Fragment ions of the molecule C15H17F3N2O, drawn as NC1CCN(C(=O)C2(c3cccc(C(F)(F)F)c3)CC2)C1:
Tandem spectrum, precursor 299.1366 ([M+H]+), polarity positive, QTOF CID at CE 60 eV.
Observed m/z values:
mass/charge	abundance %	label
109.0450	3	C7H6F+
115.0546	67	C9H7+
116.0622	63	C9H8+
125.0387	10	C10H5+
133.0451	6
145.0452	81	C10H6F+
159.0418	12	C8H6F3+
163.0364	7
164.0440	87
165.0512	100	C10H7F2+
173.0517	2
182.0336	4	C10H5F3+
183.0425	13	C10H6F3+
185.0576	3	C10H8F3+
Ion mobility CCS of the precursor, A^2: 164.4
